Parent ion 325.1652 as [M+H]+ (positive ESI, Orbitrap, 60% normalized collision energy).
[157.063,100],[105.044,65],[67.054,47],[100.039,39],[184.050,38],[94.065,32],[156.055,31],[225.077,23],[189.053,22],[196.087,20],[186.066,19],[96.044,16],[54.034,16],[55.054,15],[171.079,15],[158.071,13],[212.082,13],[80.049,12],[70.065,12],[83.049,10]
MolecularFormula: C18H20N4O2. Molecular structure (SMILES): O=C(c1cnc(-c2ccccn2)nc1)N(CC1CCOC1)C1CC1.
